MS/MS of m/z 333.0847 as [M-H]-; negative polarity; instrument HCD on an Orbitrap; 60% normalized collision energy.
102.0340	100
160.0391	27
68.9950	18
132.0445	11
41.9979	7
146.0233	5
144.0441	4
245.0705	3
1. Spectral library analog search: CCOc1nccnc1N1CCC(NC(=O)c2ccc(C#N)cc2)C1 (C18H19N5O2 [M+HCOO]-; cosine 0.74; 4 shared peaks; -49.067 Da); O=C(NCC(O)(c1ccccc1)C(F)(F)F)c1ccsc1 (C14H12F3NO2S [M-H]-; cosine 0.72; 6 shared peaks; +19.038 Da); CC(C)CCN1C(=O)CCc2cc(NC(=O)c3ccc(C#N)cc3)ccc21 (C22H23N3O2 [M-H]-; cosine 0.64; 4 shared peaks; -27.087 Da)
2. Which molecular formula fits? C17H13F3N2O2
3. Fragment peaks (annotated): 132.0445 C8H6NO-; 102.0340 C7H4N-; 68.9950 CF3-
4. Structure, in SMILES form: N#Cc1cccc(C(=O)NCC(O)(c2ccccc2)C(F)(F)F)c1
